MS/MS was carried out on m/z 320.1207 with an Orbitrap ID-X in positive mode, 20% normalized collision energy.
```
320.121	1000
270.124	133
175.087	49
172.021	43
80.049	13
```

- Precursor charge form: [M+H]+
- So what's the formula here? C16H15F2N3O2
- Annotated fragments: 270.124 C15H16N3O2+, 175.087 C10H11N2O+, 172.021 C7H4F2NO2+
- Which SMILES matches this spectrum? O=C(c1ccc(OC(F)F)nc1)N1CCCC1c1ccncc1
